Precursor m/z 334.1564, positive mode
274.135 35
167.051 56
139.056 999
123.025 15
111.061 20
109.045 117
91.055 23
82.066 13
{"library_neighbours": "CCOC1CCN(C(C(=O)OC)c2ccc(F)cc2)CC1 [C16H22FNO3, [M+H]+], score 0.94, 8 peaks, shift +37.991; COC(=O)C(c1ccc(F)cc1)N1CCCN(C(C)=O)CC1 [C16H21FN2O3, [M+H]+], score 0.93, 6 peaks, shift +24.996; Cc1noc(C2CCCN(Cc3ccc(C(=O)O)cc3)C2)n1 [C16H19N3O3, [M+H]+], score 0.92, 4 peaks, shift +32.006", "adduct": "[M+H]+", "neutral_mass": "333.1489", "formula": "C17H20FN3O3", "smiles": "COC(=O)C(c1ccc(F)cc1)N1CCC(c2nc(C)no2)CC1", "instrument": "Bruker timsTOF Pro 2", "collision_energy": "40 eV", "ccs": "175.4"}
